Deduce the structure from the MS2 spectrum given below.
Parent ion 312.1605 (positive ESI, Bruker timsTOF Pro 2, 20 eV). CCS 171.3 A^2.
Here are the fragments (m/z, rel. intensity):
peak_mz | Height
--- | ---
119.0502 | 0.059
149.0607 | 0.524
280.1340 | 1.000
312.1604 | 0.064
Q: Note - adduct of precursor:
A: [M+H]+
Q: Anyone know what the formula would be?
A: C19H21NO3
Q: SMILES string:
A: COCc1ccccc1C(=O)N1CCc2cccc(OC)c2C1
